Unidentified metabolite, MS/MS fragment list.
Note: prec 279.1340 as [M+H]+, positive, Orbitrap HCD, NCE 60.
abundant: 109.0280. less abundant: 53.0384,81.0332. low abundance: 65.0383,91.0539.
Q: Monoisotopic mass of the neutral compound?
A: 278.1267
Q: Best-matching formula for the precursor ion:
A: C14H19N2O4+
Q: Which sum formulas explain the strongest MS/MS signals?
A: 109.0280 C6H5O2+; 81.0332 C5H5O+; 53.0384 C4H5+
Q: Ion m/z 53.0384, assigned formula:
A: C4H5+
Q: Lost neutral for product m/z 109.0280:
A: C8H14N2O2
Q: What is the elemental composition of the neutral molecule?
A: C14H18N2O4
Q: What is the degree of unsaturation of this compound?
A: 7
Q: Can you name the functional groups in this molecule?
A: amide; imide; furan
Q: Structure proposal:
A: CCCN(C(=O)c1occc1C)C1CC(=O)N(C)C1=O
